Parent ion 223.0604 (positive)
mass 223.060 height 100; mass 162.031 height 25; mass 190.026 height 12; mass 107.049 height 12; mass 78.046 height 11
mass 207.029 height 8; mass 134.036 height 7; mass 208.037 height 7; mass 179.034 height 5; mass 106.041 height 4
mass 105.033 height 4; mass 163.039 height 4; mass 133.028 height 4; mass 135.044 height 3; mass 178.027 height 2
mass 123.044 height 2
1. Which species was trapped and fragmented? [M+H]+
2. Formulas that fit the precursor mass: C7H6F4N4 (+1.2 ppm), C11H10O5 (+1.4 ppm), C9H12F2O2S (+2.3 ppm), C12H6N4O (-4.7 ppm); 6 CHNOPSFCl formulas within 5 ppm
3. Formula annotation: C11H10O5
4. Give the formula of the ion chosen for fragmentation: C11H11O5+
5. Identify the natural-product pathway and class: Shikimates and Phenylpropanoids / Coumarins / Simple coumarins
6. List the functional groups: phenol; methoxy; benzene ring
7. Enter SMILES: COc1cc2ccc(=O)oc2c(O)c1OC
8. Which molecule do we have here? Fraxidin
9. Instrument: Orbitrap ID-X
10. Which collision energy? merged NCE 20/45/60
